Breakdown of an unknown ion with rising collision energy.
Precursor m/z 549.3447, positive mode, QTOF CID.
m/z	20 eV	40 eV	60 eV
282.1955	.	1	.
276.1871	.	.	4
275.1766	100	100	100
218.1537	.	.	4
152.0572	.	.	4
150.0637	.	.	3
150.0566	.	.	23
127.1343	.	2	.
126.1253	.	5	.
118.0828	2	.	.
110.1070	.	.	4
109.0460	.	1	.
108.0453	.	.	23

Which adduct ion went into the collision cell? [2M+H]+. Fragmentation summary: 275.1766 C16H23N2O2+; 150.0566 C8H8NO2+; 108.0453 C6H6NO+. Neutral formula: C16H22N2O2. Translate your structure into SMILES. O=C(CCc1ccc(=O)[nH]c1)N1CCCC(C2CC2)C1.
